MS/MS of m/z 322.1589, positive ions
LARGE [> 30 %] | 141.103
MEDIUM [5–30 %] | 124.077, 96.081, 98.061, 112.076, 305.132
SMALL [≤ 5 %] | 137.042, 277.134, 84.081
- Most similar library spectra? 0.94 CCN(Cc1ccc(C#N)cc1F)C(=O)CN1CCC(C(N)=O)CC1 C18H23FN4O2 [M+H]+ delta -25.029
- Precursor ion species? [M+H]+
- Formula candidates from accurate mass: C16H23N3O2S (+1.6 ppm), C8H22ClF2N7O2 (+7.7 ppm), C16H20FN3O3 (+8.6 ppm); 33 CHNOPSFCl formulas within 10 ppm
- Composition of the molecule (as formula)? C16H23N3O2S
- Write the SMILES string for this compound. NC(=O)C1CCN(CC(=O)N2CCCC2c2ccsc2)CC1
- Instrument: Bruker timsTOF Pro 2
- Energy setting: 40 eV
- Collision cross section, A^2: 176.8
